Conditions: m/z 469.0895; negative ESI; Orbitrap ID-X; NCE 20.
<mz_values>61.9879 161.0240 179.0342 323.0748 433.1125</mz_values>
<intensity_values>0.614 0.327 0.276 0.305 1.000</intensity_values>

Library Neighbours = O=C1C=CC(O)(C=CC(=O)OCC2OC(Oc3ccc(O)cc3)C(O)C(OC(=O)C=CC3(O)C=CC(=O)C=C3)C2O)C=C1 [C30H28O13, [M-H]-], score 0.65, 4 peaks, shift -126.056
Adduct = [M+Cl]-
Candidate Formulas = C21H22O10 (-2.8 ppm), C18H22F3N2O5P (-4.0 ppm), C14H28ClN2O9P (-4.6 ppm); 139 CHNOPSFCl formulas within 5 ppm
Formula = C21H22O10
Fragments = 433.1125 C21H21O10-, 179.0342 C9H7O4-, 161.0240 C9H5O3-
Groups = ester; ketone; phenol; alcohol; glycoside; benzene ring
Smiles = C1(O)C(O)C(COC(=O)C=CC2(O)C=CC(=O)C=C2)OC(Oc2ccc(O)cc2)C1O
Name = Robustaside D
